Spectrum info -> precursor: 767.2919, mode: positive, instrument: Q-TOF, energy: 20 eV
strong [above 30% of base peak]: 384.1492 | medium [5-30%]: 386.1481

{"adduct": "[2M+H]+", "formula": "C19H21N5O2S"}
